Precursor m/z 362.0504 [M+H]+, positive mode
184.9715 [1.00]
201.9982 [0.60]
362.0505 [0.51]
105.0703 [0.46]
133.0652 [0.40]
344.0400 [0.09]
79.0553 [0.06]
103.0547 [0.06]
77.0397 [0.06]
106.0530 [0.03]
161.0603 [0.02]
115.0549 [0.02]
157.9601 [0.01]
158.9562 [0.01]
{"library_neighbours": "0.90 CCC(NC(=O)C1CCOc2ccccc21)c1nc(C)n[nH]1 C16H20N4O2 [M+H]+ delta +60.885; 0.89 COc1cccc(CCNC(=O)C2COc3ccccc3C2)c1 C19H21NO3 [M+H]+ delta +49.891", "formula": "C16H16BrN3O2", "fragments": "201.9982 C6H9BrN3+, 184.9715 C6H6BrN2+, 105.0703 C8H9+", "diagnostic_ions": "77.0397 = phenyl", "rdbe": "10", "name": "N-[1-(5-bromopyrimidin-2-yl)ethyl]-3,4-dihydro-2H-1-benzopyran-3-carboxamide", "smiles": "CC(NC(=O)C1COc2ccccc2C1)c1ncc(Br)cn1", "instrument": "Bruker timsTOF Pro 2", "collision_energy": "stepped 20/40/60 eV", "ccs": "171.8"}
